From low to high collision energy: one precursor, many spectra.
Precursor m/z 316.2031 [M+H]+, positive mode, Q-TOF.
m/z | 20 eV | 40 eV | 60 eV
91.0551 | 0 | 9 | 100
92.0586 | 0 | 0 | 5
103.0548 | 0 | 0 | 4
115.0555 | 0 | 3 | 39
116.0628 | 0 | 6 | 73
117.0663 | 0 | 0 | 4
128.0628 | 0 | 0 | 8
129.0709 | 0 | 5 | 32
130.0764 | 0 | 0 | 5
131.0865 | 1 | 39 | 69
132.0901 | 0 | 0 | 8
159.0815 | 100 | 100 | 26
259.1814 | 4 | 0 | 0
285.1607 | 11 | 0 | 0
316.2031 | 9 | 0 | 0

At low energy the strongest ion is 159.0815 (C11H11O+), but at high energy 91.0551 (C7H7+) outgrows it.
1. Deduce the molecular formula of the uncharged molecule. C18H25N3O2
2. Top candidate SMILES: CNC(=O)NC1CCN(C(=O)c2ccc(C)c3c2CCC3)CC1
